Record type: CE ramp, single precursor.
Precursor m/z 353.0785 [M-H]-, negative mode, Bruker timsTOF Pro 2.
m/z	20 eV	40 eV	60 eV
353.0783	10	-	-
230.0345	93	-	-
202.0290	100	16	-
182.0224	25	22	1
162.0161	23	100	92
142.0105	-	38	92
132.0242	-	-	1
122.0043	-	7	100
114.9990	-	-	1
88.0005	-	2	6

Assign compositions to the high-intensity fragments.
230.0345 C9H4F4N3-
Candidate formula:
C14H10F4N6O
Propose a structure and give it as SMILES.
Cn1cc(NC(=O)c2nnn(-c3ccc(F)cc3)c2C(F)(F)F)cn1
What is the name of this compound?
1-(4-fluorophenyl)-N-(1-methyl-1H-pyrazol-4-yl)-5-(trifluoromethyl)-1H-1,2,3-triazole-4-carboxamide
